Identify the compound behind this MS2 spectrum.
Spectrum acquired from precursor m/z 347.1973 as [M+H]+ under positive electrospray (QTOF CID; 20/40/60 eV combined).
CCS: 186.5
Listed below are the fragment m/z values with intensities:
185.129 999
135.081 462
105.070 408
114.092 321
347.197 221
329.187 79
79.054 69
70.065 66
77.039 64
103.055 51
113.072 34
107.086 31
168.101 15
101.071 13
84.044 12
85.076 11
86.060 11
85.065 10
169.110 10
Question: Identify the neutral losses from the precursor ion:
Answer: H2O (water) to 329.187
Question: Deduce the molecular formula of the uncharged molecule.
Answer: C19H26N2O4
Question: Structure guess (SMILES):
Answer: COc1ccc(C)cc1CC(=O)NC1CCN(C2CCOCC2)C1=O
